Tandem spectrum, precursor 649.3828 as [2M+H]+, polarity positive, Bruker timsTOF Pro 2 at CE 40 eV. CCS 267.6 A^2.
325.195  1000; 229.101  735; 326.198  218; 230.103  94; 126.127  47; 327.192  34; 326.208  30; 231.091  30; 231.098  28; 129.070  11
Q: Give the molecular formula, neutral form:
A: C17H28N2O2S
Q: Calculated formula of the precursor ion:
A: C34H57N4O4S2+
Q: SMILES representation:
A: O=C(NC1CCSCC1)C1CC(=O)N(C2CCCCCC2)C1
